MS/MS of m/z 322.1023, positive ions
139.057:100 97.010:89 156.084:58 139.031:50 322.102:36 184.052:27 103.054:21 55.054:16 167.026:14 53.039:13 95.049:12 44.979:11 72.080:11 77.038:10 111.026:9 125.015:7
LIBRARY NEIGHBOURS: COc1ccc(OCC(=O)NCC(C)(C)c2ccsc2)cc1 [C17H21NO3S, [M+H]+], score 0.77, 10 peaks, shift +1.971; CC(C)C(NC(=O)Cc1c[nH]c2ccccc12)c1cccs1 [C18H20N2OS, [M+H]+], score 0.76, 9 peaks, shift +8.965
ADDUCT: [M+H]+
FORMULA: C17H20ClNOS
FRAGMENTS: 184.052 C9H11ClNO+; 156.084 C8H14NS+; 139.057 C8H11S+; 139.031 C8H8Cl+; 103.054 C8H7+
RDBE: 8
GROUPS: amide; benzene ring; thiophene; aryl chloride
SMILES: CC(C)(CNC(=O)CCc1cccc(Cl)c1)c1ccsc1
INSTRUMENT: Orbitrap ID-X, MSn scans merged into one pseudo-MS2
COLLISION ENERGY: NCE 20/30/40/60 merged
